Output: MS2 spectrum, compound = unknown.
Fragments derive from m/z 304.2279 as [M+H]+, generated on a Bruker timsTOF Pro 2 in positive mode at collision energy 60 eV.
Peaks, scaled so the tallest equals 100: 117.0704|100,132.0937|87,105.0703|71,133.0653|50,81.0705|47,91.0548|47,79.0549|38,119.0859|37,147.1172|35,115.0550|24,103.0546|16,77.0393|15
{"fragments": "133.0653 C9H9O+; 132.0937 C10H12+; 117.0704 C9H9+; 105.0703 C8H9+; 81.0705 C6H9+", "formula": "C19H29NO2", "rdbe": "6", "smiles": "O=C(CCc1ccc(C(C)(C)C)cc1)NC1CCCC1CO"}
